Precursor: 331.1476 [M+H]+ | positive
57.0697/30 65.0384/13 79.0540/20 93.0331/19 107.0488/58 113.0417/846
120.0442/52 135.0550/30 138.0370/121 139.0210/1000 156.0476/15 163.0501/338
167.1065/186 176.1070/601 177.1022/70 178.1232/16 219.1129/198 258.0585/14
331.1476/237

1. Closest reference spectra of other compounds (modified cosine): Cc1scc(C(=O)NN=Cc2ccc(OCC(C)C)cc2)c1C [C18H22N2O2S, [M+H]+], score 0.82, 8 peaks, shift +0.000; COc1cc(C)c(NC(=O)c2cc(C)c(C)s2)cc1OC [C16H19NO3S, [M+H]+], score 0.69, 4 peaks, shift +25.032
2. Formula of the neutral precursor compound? C18H22N2O2S
3. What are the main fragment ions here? 219.1129 C12H15N2O2+, 177.1022 C10H13N2O+, 176.1070 C11H14NO+, 163.0501 C8H7N2O2+, 139.0210 C7H7OS+, 138.0370 C7H8NS+, 113.0417 C6H9S+, 107.0488 C7H7O+
4. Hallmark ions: 57.0697 = butyl cation
5. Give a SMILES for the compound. CCCCOc1cccc(C=NNC(=O)c2csc(C)c2C)c1
6. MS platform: Orbitrap ID-X
7. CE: NCE 30
